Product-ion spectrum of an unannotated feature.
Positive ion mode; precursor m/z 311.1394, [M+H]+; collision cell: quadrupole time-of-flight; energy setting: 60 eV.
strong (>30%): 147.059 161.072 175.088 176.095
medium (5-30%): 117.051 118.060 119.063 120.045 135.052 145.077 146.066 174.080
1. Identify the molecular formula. C18H18N2O3
2. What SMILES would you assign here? O=C(O)c1cccc(CN2CCN3CCOc4cccc2c43)c1
3. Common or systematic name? 3-({4-oxa-1,10-diazatricyclo[7.3.1.0,5,13]trideca-5,7,9(13)-trien-10-yl}methyl)benzoic acid
